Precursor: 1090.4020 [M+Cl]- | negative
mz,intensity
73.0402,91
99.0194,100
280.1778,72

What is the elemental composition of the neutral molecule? C46H65N13O12S2. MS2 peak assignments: 280.1778 C13H22N5O2-, 99.0194 C3H3N2O2-, 73.0402 C2H5N2O-. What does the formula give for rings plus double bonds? 21. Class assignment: Amino acids, peptides, and analogues. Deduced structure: NCCCCC(NC(=O)C1CCCN1C(=O)C1CSSCC(N)C(=O)NC(Cc2ccc(O)cc2)C(=O)NC(Cc2ccccc2)C(=O)NC(CCC(N)=O)C(=O)NC(CC(N)=O)C(=O)N1)C(=O)NCC(N)=O. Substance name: Lypressin. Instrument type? Orbitrap ID-X. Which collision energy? 60% (normalized).
